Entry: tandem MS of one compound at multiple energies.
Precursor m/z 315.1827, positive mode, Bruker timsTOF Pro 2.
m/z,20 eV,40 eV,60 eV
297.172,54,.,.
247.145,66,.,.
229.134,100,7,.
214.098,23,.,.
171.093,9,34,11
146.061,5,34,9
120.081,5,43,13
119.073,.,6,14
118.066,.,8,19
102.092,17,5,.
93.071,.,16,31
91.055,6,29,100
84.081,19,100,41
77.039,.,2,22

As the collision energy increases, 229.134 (C14H17N2O+) gives way to 91.055 (C7H7+) as the dominant ion.
1. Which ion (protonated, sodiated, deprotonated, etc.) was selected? [M+H]+
2. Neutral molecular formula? C17H22N4O2
3. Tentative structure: n1(Cc2ccc(CNC(=O)NCC3(O)CCC3)cc2)cccn1
